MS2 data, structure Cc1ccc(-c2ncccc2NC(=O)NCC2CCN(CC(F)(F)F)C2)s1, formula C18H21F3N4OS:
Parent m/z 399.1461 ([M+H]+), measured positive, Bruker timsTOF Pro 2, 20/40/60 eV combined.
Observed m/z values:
217.0437 100 C11H9N2OS+
199.0331 17
183.1115 14 C7H14F3N2+
191.0648 6
166.0848 4 C7H11F3N+
184.0643 3 C11H8N2O+
CCS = 185.8
